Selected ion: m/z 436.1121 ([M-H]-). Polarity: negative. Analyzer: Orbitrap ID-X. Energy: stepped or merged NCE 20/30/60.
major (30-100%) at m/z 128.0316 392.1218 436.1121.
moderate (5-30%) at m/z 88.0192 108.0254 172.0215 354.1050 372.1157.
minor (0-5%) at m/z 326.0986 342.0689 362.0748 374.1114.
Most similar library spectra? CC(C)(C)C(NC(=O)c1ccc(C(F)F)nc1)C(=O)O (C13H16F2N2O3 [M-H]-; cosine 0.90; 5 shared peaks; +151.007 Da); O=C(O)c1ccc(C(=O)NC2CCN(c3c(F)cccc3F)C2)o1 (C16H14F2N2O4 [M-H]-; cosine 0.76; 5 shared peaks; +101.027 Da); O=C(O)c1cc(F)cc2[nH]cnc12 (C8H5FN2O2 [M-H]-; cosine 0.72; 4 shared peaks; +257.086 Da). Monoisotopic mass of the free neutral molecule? 437.1205. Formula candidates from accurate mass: C15H19ClF3N7O3 (+0.9 ppm), C15H27ClF3N3O2S2 (+1.9 ppm), C22H22ClF2NO4 (-2.7 ppm), C15H22ClF2N7O2S (-4.2 ppm), C18H17F6N3O3 (+4.5 ppm); 125 CHNOPSFCl formulas within 5 ppm. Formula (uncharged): C22H22ClF2NO4. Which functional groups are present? carboxylic acid; amide; phenol; benzene ring; aryl fluoride; aryl chloride. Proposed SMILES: Clc1c(O)c(C(=O)Nc2cc(F)c(C(=O)O)c(F)c2)cc2c1C(C)(C)CCC2(C)C.
